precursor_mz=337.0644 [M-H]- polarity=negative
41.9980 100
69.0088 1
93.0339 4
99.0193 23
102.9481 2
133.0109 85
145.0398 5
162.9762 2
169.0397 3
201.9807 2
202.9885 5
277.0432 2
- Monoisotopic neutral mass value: 338.0725
- Chemical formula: C18H14N2O3S
- Molecular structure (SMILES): COC(=O)Nc1nc(-c2ccccc2)c(C(=O)c2ccccc2)s1
- Which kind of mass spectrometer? Orbitrap ID-X
- Which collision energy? NCE 60
